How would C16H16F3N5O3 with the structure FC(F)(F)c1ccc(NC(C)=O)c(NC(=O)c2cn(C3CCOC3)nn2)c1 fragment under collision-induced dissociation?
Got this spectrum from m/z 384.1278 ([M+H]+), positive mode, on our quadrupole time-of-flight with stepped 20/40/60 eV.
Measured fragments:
S (>30%) | 243.0625, 342.1178
M (5-30%) | 187.0485, 199.0485, 201.0640, 215.0614, 314.1118, 324.1076
